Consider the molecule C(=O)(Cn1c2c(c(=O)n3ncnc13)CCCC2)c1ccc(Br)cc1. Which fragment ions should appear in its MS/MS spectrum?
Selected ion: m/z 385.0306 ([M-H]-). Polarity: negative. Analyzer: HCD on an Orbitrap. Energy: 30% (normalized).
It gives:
78.9181;0.18 "Br-",
149.0708;0.18,
193.9595;0.13,
202.0844;0.28 "C10H10N4O-",
236.9651;0.49,
330.0225;0.60,
358.0174;1.00 "C16H13BrN3O2-",
385.0283;0.07 "C17H14BrN4O2-"
